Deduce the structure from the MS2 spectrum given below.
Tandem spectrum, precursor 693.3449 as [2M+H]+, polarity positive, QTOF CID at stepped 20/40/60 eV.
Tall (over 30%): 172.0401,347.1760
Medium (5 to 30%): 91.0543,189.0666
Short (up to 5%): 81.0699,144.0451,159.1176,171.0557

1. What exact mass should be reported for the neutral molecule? 346.1681
2. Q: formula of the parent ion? C44H45N4O4+
3. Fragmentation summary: 347.1760 C22H23N2O2+, 189.0666 C10H9N2O2+, 172.0401 C10H6NO2+
4. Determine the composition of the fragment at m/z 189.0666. C10H9N2O2+
5. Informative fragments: 91.0543 = benzyl/tropylium
6. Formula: C22H22N2O2
7. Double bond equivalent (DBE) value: 13
8. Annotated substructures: amide; benzene ring; pyridine
9. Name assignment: 1-oxo-N-(3-phenylcyclohexyl)-1,2-dihydroisoquinoline-3-carboxamide
10. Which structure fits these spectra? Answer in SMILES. O=C(NC1CCCC(c2ccccc2)C1)c1cc2ccccc2c(=O)[nH]1
